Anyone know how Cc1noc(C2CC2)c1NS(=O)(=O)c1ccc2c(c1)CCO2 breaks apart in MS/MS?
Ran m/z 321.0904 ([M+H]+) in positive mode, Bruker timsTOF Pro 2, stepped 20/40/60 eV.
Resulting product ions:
91.0553;41 [C7H7+]
107.0502;4 [C7H7O+]
119.0498;75 [C8H7O+]
135.0448;34
138.0796;6 [C7H10N2O+]
167.0168;10 [C8H7O2S+]
183.0117;100 [C8H7O3S+]
321.0916;4 [C15H17N2O4S+]
